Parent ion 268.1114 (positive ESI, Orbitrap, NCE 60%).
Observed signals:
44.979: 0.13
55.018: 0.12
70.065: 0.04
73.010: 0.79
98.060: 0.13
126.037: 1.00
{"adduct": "[M+H]+", "formula": "C12H17N3O2S", "smiles": "Cc1cnc(C(C)NC(=O)C2CCCC(=O)N2)s1"}
